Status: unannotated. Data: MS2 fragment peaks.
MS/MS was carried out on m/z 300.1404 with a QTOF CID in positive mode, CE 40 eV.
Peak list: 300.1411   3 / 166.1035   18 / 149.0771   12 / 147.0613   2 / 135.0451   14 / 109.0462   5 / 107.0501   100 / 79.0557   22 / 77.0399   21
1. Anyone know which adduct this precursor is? [M+H]+
2. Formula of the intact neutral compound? C18H18FNO2
3. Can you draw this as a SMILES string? O=C(Cc1ccccc1O)N1CCC(c2cccc(F)c2)C1
